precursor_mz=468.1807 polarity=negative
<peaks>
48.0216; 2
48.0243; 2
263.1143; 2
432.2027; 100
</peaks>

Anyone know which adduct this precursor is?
[M+Cl]-
Neutral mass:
433.2114
Best-fit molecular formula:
C24H27N5O3
Fragment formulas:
432.2027 C24H26N5O3-
Identify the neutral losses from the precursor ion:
ClH (hydrogen chloride) to 432.2027
Compound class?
Diazines / Pyrimidines and pyrimidine derivatives
Tentative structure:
O=C(CCCCCCNC(=O)c1cnc(N(c2ccccc2)c2ccccc2)nc1)NO
MS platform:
Orbitrap ID-X
Collision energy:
20% (normalized)
